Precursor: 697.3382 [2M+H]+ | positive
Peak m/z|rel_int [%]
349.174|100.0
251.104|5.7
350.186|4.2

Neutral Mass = 348.1661
Formula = C16H23F3N2O3
Fragments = 349.174 C16H24F3N2O3+
Instrument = Bruker timsTOF Pro 2
Collision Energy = 20 eV
Ccs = 261.0
